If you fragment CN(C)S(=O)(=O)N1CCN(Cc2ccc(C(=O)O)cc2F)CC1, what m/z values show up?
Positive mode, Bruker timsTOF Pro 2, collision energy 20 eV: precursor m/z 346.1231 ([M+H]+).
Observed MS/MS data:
Peak, m/z, Height
1, 301.0660, 999
2, 237.1038, 294
3, 153.0352, 263
4, 346.1233, 258
5, 303.0630, 79
